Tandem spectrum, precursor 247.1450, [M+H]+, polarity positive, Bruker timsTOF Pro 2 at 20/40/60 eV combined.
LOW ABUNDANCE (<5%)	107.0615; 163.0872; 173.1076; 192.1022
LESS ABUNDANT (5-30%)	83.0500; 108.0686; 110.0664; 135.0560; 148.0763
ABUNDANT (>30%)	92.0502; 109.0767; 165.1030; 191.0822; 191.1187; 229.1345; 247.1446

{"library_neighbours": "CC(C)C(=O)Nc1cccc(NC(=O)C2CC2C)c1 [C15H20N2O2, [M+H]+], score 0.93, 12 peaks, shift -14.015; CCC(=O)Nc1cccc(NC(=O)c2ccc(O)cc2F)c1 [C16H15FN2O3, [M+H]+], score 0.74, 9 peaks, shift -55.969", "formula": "C14H18N2O2", "smiles": "CCC(=O)Nc1cccc(NC(=O)C2CC2C)c1", "name": "2-methyl-N-(3-propanamidophenyl)cyclopropane-1-carboxamide"}
